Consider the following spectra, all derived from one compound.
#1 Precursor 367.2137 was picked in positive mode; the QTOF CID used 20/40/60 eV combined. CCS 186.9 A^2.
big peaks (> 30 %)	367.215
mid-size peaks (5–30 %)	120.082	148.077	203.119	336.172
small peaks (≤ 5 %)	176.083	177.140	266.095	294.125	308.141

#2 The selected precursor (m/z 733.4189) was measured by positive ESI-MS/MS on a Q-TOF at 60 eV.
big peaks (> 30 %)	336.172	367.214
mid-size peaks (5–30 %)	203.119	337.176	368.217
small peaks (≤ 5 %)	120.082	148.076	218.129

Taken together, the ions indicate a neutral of 366.2064 from 367.2137 as [M+H]+; 366.2058 from 733.4189 as [2M+H]+.
Question: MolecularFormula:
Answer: C21H26N4O2
Question: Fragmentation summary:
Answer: from the [2M+H]+ precursor, 367.214 C21H27N4O2+, 336.172 C20H22N3O2+, 203.119 C12H15N2O+, 148.076 C9H10NO+
Question: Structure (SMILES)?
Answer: CNC(=O)c1ccc(CNC(=O)c2ccc(N3CCC(C)CC3)nc2)cc1
